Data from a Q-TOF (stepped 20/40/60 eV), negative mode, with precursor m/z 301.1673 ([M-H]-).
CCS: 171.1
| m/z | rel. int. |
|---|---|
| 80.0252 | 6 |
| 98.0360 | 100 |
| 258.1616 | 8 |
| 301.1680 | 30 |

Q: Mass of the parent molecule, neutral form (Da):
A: 302.1743
Q: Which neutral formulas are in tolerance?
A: C16H22N4O2 (+1.0 ppm), C11H25F3N4S (-2.1 ppm), C14H27N2O3P (-4.5 ppm); 17 CHNOPSFCl formulas within 10 ppm
Q: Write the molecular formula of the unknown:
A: C16H22N4O2
Q: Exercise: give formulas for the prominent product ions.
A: 98.0360 C3H4N3O-; 80.0252 C3H2N3-
Q: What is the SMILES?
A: CC(C)(C)C(Cc1ccccc1)NC(=O)Cn1cn[nH]c1=O
